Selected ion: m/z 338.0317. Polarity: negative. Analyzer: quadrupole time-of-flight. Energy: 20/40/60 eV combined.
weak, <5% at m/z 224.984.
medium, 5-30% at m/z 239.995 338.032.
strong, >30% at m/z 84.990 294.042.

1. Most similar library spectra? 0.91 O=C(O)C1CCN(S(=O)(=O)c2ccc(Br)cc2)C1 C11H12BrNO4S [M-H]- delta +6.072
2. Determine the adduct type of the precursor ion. [M-H]-
3. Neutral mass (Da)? 339.0388
4. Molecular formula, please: C12H12F3NO5S
5. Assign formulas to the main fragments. 294.042 C11H11F3NO3S-, 239.995 C7H5F3NO3S-, 224.984 C7H4F3O3S-, 84.990 CF3O-
6. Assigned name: 1-[2-(trifluoromethoxy)benzenesulfonyl]pyrrolidine-3-carboxylic acid
7. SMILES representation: O=C(O)C1CCN(S(=O)(=O)c2ccccc2OC(F)(F)F)C1
